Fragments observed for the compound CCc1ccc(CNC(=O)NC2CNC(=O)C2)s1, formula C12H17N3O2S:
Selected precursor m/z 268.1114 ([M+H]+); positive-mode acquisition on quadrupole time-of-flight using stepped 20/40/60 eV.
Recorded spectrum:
81.068 <138>; 84.044 <210> C4H6NO+; 91.055 <259>; 92.061 <186>; 97.009 <258>;
110.018 <153> C6H6S+; 120.038 <29>; 125.043 <1000> C7H9S+; 127.052 <524> C5H7N2O2+; 156.081 <265>
CCS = 163.1
